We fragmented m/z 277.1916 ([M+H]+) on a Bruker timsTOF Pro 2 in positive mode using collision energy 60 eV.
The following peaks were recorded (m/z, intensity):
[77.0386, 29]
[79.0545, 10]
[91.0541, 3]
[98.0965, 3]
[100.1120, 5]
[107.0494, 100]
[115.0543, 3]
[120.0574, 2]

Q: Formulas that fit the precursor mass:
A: C9H24N8S (-0.5 ppm), C16H24N2O2 (+2.0 ppm), C11H25ClN6 (+5.1 ppm), C9H21FN8O (+7.6 ppm); 7 CHNOPSFCl formulas within 10 ppm
Q: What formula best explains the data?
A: C16H24N2O2
Q: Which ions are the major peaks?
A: 107.0494 C7H7O+; 100.1120 C6H14N+; 91.0541 C7H7+; 79.0545 C6H7+; 77.0386 C6H5+
Q: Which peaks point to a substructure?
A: 107.0494 = hydroxybenzyl; 91.0541 = benzyl/tropylium; 77.0386 = phenyl
Q: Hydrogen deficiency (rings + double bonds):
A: 6
Q: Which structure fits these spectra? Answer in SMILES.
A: CC(Cc1ccc(O)cc1)NC(=O)N1CCCCCC1
